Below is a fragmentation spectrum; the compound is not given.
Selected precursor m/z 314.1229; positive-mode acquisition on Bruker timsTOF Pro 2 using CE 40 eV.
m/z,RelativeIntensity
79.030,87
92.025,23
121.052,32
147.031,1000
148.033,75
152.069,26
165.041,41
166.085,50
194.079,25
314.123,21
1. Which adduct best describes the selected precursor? [M+H]+
2. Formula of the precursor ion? C13H15F3N5O+
3. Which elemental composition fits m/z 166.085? C7H11F3N+
4. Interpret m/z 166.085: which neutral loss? C6H4N4O
5. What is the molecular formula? C13H14F3N5O
6. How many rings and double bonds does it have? 8
7. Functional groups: amide, pyrimidine, trifluoromethyl
8. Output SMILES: O=C(c1nc2ncccn2n1)N1CCCCCC1C(F)(F)F
